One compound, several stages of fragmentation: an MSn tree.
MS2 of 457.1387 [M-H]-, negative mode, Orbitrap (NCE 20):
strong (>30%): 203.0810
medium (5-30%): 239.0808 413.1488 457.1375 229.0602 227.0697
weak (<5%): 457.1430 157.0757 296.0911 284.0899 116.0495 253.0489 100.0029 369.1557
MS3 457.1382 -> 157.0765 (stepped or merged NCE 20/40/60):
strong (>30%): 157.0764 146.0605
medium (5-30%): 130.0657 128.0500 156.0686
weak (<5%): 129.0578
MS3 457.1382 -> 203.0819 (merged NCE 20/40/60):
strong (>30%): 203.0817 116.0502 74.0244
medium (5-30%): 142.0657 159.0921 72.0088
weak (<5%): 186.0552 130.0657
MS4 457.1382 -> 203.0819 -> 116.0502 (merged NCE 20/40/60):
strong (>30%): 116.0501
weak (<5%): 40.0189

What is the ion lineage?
C26H21N2O6- -(C16H12O6)-> C10H9N2-
C26H21N2O6- -(C15H10O4)-> C11H11N2O2- -(C3H5NO2)-> C8H6N-
formula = C26H22N2O6
smiles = Cc1coc2cc3oc(=O)c(CC(=O)NC(Cc4c[nH]c5ccccc45)C(=O)O)c(C)c3cc12
name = EiM07-29544
